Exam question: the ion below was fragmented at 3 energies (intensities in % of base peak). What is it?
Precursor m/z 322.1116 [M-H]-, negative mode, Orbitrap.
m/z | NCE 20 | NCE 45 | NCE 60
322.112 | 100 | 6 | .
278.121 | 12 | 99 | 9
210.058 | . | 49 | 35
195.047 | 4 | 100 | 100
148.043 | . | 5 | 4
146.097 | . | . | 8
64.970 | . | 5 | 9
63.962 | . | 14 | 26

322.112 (C16H20NO4S-) is most intense at low collision energy but is overtaken by 195.047 (C10H11O2S-) at high collision energy.
{"formula": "C16H21NO4S", "smiles": "O=C(O)C1CCN(S(=O)(=O)c2ccc3c(c2)CCCC3)CC1"}
